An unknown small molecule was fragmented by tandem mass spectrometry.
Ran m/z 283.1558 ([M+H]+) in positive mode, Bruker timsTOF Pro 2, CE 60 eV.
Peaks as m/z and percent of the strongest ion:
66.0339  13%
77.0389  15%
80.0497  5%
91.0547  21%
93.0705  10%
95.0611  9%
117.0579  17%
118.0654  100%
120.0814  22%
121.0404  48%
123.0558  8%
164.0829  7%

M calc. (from [M+H]+): 283.1558 - 1.0073 = 282.1485 Da
18 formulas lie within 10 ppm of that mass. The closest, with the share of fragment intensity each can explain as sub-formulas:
C16H18N4O +1.6 ppm, 100%
C13H19FN4O2 -2.4 ppm, 100%
C14H23N2O2P -4.2 ppm, 97%
C15H23ClN2O -4.8 ppm, 97%
C9H15FN10 +7.1 ppm, 77%
Parsimony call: C16H18N4O (+1.6 ppm, RDBE 10) beats C13H19FN4O2, which covers the fragments equally but needs more heteroatom kinds.
What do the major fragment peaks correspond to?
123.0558 C6H7N2O+, loss of C10H12N2
121.0404 C6H5N2O+, loss of C10H14N2
120.0814 C8H10N+, loss of C8H9N3O
118.0654 C8H8N+, loss of C8H11N3O
117.0579 C8H7N+, loss of C8H12N3O
95.0611 C5H7N2+, loss of C11H12N2O
93.0705 C7H9+, loss of C9H10N4O
91.0547 C7H7+, loss of C9H12N4O; benzyl/tropylium
77.0389 C6H5+, loss of C10H14N4O; phenyl
Fragment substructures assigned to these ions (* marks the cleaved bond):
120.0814 *N1Cc2ccccc2C1
118.0654 *N1Cc2ccccc2C1
117.0579 *N1Cc2ccccc2C1
77.0389 *c1ccccc1*
Pretty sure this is CN1CCc2[nH]nc(C(=O)N3Cc4ccccc4C3)c2C1 - formula checks out as C16H18N4O.
